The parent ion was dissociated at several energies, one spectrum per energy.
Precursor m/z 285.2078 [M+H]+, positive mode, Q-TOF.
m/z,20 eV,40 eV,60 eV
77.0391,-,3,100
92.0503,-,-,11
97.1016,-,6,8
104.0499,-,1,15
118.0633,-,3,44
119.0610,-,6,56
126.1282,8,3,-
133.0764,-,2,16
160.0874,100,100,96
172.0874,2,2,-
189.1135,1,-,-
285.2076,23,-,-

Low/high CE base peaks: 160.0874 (C9H10N3+) / 77.0391 (C6H5+).
Candidate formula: C17H24N4
Which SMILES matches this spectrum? Cn1c(CNC2CCCC2(C)C)nnc1-c1ccccc1
Annotated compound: 2,2-dimethyl-N-[(4-methyl-5-phenyl-4H-1,2,4-triazol-3-yl)methyl]cyclopentan-1-amine
